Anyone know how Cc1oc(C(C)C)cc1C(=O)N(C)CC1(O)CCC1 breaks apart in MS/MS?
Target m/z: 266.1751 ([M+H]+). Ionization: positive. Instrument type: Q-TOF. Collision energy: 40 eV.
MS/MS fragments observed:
**over 30%** 151.0761
**5 to 30%** 81.0705, 105.0706, 109.0654
**up to 5%** 79.0548, 133.0655
Ion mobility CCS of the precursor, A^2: 166.3
